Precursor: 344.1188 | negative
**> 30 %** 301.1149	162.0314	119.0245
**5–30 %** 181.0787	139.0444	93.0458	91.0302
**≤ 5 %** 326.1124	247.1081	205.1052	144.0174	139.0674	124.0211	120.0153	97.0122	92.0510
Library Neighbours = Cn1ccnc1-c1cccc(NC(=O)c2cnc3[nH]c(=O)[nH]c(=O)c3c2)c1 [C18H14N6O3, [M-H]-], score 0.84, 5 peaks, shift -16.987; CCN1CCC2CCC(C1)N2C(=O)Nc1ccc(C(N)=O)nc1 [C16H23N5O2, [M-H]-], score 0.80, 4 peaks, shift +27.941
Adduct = [M-H]-
Formula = C16H19N5O2S
Precursor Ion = C16H18N5O2S-
Fragments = 301.1149 C15H17N4OS-, 162.0314 C7H4N3O2-, 119.0245 C6H3N2O-
Smiles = NC(=O)c1cccc(NC(=O)N2CCN(Cc3ccsc3)CC2)n1
Instrument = Bruker timsTOF Pro 2
Collision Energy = 40 eV
Ccs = 191.8
